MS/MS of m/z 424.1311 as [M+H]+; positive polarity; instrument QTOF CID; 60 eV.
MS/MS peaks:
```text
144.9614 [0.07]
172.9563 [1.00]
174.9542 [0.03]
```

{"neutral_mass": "423.1229", "precursor_ion": "C19H24Cl2N5O2+", "fragments": "172.9563 C7H3Cl2O+; 144.9614 C6H3Cl2+", "formula": "C19H23Cl2N5O2", "rdbe": "10", "groups": "amide, benzene ring, pyrrolidine, aryl chloride", "smiles": "CC(C)(C)n1ncnc1CNC(=O)C1CCCN1C(=O)c1cc(Cl)ccc1Cl"}
